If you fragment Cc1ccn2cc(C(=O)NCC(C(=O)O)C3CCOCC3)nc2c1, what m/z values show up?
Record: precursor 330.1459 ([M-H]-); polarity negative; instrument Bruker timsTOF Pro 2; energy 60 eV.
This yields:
mass | Intensity
:--- | :---
97.0312 | 6
104.0512 | 6
116.0372 | 8
117.0428 | 6
130.0505 | 15
131.0613 | 100
174.0655 | 4
CCS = 189.3
